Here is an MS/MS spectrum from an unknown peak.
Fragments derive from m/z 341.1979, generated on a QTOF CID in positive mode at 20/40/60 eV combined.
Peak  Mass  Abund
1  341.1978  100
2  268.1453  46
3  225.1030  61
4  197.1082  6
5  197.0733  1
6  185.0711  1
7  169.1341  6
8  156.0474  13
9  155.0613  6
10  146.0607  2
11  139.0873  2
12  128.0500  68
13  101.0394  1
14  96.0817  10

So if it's [M+H]+, the molecule itself is 341.1979 - 1.0073 = 340.1906 Da.
The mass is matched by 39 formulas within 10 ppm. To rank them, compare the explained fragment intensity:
C19H24N4O2 +2.1 ppm, 94%
C12H21FN10O +6.6 ppm, 90%
C15H20N10 +9.9 ppm, 89%
C9H22F2N10O2 +3.2 ppm, 62%
Going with C19H24N4O2 here - most fragments fit it, +2.1 ppm off, RDBE 10.
Explaining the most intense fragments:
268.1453 C16H18N3O+, loss of C3H7NO
225.1030 C14H13N2O+, loss of C5H12N2O
197.1082 C13H13N2+, loss of C6H12N2O2
169.1341 C9H17N2O+, loss of C10H8N2O
155.0613 C10H7N2+, loss of C9H18N2O2
128.0500 C9H6N+, loss of C10H19N3O2
96.0817 C6H10N+, loss of C13H15N3O2
Assign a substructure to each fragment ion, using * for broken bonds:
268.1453 *CN1CCC(NC(=O)c2nccc3ccccc23)CC1
169.1341 *C1CCN(CC(=O)N(C)C)CC1
128.0500 *c1nccc2ccccc12
96.0817 *CN1CCC(*)CC1
The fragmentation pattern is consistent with CN(C)C(=O)CN1CCC(NC(=O)c2nccc3ccccc23)CC1, formula C19H24N4O2.
